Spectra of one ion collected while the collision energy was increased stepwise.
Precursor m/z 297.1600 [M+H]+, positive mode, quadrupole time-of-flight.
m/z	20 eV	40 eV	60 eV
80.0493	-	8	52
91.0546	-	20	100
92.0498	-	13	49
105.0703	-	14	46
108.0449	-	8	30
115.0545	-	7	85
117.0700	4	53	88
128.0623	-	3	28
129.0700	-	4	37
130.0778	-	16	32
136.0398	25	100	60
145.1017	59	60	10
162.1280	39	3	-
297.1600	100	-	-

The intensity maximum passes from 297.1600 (C18H21N2O2+) at low energy to 91.0546 (C7H7+) at high energy.
Peak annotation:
162.1280 C11H16N+; 145.1017 C11H13+; 136.0398 C7H6NO2+; 130.0778 C10H10+; 129.0700 C10H9+; 128.0623 C10H8+; 117.0700 C9H9+; 115.0545 C9H7+
Q: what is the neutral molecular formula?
C18H20N2O2
SMILES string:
CCC1c2ccccc2CCN1C(=O)c1c[nH]c(C)cc1=O
Compound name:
5-(1-ethyl-1,2,3,4-tetrahydroisoquinoline-2-carbonyl)-2-methyl-1,4-dihydropyridin-4-one
